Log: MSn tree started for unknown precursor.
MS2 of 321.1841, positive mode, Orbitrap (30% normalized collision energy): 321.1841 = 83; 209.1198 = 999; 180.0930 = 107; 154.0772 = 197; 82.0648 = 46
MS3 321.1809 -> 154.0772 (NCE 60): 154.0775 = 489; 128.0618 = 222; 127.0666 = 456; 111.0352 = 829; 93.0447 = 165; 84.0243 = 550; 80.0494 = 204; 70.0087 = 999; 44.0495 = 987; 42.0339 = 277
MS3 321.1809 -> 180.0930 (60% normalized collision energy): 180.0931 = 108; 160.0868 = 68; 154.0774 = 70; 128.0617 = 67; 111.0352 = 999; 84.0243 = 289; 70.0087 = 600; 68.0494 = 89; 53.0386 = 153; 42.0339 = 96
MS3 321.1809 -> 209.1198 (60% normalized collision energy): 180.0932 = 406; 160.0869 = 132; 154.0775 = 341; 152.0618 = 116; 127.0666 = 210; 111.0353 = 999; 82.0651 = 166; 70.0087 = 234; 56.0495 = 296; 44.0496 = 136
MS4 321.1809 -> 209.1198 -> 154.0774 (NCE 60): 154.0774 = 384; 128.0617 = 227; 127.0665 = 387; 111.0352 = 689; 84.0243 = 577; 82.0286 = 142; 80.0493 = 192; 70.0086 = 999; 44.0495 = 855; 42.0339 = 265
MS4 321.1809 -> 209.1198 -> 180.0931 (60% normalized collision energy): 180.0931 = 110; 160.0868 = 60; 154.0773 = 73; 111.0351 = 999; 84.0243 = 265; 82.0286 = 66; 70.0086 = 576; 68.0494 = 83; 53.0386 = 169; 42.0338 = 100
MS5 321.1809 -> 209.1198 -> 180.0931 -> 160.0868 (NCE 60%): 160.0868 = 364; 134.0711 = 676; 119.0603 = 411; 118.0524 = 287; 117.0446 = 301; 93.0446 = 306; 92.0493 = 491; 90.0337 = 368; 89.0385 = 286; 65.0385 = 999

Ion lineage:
C15H22FN6O+ -(C8H13N3O)-> C7H9FN3+
C15H22FN6O+ -(C6H11N3O)-> C9H11FN3+
C15H22FN6O+ -(C5H8N2O)-> C10H14FN4+ -(C3H5N)-> C7H9FN3+
C15H22FN6O+ -(C5H8N2O)-> C10H14FN4+ -(CH3N)-> C9H11FN3+ -(FH)-> C9H10N3+
adduct: [M+H]+
formula: C15H21FN6O
smiles: Cc1ncnc(N2CCN(Cc3nc(C(C)C)no3)CC2)c1F
